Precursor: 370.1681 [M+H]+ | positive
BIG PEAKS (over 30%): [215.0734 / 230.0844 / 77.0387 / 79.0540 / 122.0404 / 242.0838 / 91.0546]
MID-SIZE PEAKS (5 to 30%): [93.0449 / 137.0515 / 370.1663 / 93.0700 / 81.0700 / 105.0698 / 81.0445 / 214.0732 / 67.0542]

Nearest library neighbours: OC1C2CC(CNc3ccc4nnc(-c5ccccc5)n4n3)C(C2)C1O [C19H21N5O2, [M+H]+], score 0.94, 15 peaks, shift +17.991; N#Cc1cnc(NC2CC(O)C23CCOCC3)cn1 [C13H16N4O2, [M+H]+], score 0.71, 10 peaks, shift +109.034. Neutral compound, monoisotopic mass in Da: 369.1601. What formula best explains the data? C19H20FN5O2. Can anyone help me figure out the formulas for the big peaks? 230.0844 C11H9FN5+, 215.0734 C11H8FN4+, 77.0387 C6H5+. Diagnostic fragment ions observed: 77.0387 = phenyl. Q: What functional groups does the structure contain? alcohol; benzene ring; aryl fluoride. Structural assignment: OC1C2CC(CNc3ccc4nnc(-c5ccc(F)cc5)n4n3)C(C2)C1O. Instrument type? Bruker timsTOF Pro 2. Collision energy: 60 eV. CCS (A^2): 183.6.
